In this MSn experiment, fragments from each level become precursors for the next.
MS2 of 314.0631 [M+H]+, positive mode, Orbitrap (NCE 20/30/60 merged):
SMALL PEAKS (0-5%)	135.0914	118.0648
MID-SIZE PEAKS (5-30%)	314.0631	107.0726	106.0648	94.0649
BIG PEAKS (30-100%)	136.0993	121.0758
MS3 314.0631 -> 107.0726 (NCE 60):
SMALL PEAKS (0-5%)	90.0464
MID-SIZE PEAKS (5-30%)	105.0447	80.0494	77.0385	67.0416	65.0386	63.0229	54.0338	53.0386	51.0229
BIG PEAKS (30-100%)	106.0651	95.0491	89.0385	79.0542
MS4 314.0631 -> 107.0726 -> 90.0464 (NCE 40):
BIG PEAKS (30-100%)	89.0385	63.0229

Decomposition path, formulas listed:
C12H16N3O3S2+ -(C5H7N2O3S2)-> C7H9N+ -(H3N)-> C7H6+
Q: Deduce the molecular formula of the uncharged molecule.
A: C12H15N3O3S2
Q: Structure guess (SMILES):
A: COc1cc(S(=O)(=O)Nc2ccccc2N(C)C)sn1
